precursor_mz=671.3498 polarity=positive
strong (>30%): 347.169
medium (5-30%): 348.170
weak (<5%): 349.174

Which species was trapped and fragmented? [2M+Na]+. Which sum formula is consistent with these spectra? C15H24N4O4. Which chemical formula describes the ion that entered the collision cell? C30H48N8NaO8+. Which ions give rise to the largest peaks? 347.169 C15H24N4NaO4+. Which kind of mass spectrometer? Bruker timsTOF Pro 2. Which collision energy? 20 eV. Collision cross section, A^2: 270.1.
